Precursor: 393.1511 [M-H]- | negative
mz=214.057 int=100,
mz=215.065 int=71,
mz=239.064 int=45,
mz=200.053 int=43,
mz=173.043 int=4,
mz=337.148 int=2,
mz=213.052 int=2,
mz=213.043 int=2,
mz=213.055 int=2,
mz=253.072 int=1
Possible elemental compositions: C20H22N6OS (+2.0 ppm), C20H19FN6O2 (+7.7 ppm), C20H27O6P (+9.8 ppm), C19H29ClF2O2S (+9.9 ppm); 128 CHNOPSFCl formulas within 10 ppm. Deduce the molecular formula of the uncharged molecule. C20H22N6OS. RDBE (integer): 13. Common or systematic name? N-[4-(2,3-dihydro-1H-inden-5-yl)-1,3-thiazol-2-yl]-1-(piperidin-4-yl)-1H-1,2,3-triazole-4-carboxamide. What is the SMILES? O=C(Nc1nc(-c2ccc3c(c2)CCC3)cs1)c1cn(C2CCNCC2)nn1. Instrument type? Bruker timsTOF Pro 2. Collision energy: 40 eV. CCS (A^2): 215.9.
